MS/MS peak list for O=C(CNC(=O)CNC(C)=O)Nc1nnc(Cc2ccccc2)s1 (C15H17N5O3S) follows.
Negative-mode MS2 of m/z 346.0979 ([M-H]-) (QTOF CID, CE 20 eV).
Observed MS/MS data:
mz,intensity,formula
346.0988,999,C15H16N5O3S-
304.0864,22,C13H14N5O2S-
247.0663,751,C11H11N4OS-
212.0775,35,
197.0682,40,
190.0450,454,C9H8N3S-
155.0465,351,C6H7N2O3-
130.0073,26,C3H4N3OS-
114.0204,55,
111.0570,38,C5H7N2O-
98.0370,44,C3H4N3O-
CCS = 186.8
